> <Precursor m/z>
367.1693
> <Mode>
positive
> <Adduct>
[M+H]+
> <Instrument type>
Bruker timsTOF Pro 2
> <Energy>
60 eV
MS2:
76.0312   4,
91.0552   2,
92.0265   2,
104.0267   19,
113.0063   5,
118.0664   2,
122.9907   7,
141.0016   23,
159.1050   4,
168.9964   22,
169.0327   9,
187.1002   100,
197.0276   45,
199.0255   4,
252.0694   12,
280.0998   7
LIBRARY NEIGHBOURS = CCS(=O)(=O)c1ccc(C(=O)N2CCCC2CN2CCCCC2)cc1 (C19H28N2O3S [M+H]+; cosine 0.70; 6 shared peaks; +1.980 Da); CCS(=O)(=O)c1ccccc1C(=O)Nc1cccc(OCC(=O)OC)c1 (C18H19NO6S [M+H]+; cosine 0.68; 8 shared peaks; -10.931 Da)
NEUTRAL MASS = 366.1613
FORMULA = C18H26N2O4S
SMILES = CCS(=O)(=O)c1cccc(C(=O)N2CCCC2CN2CCOCC2)c1
NAME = 4-({1-[3-(ethanesulfonyl)benzoyl]pyrrolidin-2-yl}methyl)morpholine
